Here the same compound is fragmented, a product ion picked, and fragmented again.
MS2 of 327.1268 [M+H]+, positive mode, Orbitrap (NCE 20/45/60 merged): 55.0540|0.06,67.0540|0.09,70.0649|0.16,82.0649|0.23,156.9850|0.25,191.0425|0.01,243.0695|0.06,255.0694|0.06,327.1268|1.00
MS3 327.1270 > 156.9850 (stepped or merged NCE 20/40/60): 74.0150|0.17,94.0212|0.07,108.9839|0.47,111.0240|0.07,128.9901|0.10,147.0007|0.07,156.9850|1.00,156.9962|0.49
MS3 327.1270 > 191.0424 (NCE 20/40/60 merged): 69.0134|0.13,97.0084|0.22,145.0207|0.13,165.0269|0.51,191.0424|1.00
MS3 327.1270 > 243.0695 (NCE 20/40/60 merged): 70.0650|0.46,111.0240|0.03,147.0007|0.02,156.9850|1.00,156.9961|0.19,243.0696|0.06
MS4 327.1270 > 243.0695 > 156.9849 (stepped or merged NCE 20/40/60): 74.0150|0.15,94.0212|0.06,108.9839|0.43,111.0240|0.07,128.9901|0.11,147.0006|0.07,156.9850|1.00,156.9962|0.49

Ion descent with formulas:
C16H21ClFN2O2+ -(C9H18N2O)-> C7H3ClFO+
C16H21ClFN2O2+ -(C5H8O)-> C11H13ClFN2O+ -(C4H10N2)-> C7H3ClFO+
FORMULA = C16H20ClFN2O2
SMILES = O=C(NC1CCN(C2CCOCC2)C1)c1ccc(F)cc1Cl
